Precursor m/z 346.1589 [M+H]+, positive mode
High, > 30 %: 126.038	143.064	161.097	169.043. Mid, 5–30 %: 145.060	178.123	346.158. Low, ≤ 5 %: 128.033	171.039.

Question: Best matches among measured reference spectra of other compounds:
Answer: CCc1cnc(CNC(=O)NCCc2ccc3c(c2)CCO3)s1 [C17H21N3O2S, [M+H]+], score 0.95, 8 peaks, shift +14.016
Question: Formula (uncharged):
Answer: C18H23N3O2S
Question: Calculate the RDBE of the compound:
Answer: 9
Question: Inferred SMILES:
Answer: COc1ccccc1C1(CNC(=O)NC(C)c2nc(C)cs2)CC1
Question: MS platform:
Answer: Bruker timsTOF Pro 2
Question: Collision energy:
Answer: 20 eV
Question: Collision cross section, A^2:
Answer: 177.9
